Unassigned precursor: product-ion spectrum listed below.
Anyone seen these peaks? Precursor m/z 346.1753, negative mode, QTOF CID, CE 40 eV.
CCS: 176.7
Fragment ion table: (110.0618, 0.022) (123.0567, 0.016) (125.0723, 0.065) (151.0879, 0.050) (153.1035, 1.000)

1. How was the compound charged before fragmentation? [M-H]-
2. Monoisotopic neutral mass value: 347.1821
3. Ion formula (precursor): C16H23F3N3O2-
4. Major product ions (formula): 153.1035 C8H13N2O-; 151.0879 C8H11N2O-; 125.0723 C6H9N2O-
5. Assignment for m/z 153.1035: C8H13N2O-
6. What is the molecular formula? C16H24F3N3O2
7. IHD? 5
8. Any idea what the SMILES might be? O=C(NC1CC1)C1CCCN1C(=O)NC(C1CCCC1)C(F)(F)F
9. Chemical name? N1-(1-cyclopentyl-2,2,2-trifluoroethyl)-N2-cyclopropylpyrrolidine-1,2-dicarboxamide
